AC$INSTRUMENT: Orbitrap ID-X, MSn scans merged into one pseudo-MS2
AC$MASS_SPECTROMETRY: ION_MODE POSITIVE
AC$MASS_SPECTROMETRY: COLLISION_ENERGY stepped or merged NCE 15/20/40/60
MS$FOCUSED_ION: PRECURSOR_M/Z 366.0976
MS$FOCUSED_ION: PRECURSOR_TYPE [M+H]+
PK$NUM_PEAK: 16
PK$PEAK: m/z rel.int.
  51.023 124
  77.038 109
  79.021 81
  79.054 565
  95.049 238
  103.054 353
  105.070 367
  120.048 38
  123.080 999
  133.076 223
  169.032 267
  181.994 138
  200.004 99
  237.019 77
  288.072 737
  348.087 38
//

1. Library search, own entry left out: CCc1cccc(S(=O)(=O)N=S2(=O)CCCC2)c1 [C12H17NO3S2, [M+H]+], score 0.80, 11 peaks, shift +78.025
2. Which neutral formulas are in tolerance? C11H23ClF2N3O2PS (-0.5 ppm), C15H18F3NO4S (-1.5 ppm), C15H22Cl2FN3S (+2.1 ppm), C8H18F3N7O2S2 (-3.4 ppm); 58 CHNOPSFCl formulas within 5 ppm
3. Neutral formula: C15H18F3NO4S
4. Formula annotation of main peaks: 169.032 C8H9O2S+; 95.049 C6H7O+; 79.054 C6H7+; 77.038 C6H5+; 51.023 C4H3+
5. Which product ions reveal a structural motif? 77.038 = phenyl
6. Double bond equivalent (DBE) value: 6
7. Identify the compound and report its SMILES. CS(=O)(=O)c1cc(CNC(=O)C2(O)CCCC2)cc(C(F)(F)F)c1
